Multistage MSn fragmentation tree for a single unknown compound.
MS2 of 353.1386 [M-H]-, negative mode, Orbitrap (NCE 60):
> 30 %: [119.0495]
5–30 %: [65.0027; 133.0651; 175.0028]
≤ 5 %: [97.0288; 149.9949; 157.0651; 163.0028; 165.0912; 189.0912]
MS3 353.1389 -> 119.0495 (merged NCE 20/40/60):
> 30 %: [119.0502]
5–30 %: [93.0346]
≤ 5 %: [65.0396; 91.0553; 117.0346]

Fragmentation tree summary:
C21H21O5- -(C13H14O4)-> C8H7O-
Question: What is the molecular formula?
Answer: C21H22O5
Question: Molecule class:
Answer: Flavans
Question: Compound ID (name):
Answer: Isoxanthohumol(Sophora)
Question: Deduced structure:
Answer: COc1cc(O)c(CC=C(C)C)c2c1C(=O)CC(c1ccc(O)cc1)O2
Question: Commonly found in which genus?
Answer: Humulus
